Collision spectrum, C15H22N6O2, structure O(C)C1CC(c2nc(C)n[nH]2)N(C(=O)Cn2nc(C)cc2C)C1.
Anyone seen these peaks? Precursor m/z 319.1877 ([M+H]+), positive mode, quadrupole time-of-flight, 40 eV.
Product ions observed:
+, below 5%: 79.055 82.066 124.051 149.083 151.099 163.099 191.094 195.125 | ++, 5-30%: 84.056 100.077 134.072 137.072 183.125 223.120 | +++, above 30% of base peak: 109.077
